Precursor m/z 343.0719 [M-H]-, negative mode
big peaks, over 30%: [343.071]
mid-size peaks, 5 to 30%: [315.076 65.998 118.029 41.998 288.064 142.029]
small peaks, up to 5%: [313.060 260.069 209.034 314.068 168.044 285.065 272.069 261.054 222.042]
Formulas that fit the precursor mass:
C10H10F2N8O4 (-0.4 ppm), C13H22Cl2O6 (-0.5 ppm), C20H12N2O4 (-1.5 ppm), C15H12F4N2O3 (+2.2 ppm), C12H14ClFN6O3 (-2.4 ppm); 57 CHNOPSFCl formulas within 5 ppm
Which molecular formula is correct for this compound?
C20H12N2O4
Structure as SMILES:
N#Cc1c(-c2ccc3c(c2)OCO3)c2c([nH]c1=O)-c1ccccc1OC2
Which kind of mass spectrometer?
Orbitrap ID-X
CE:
merged NCE 20/45/60
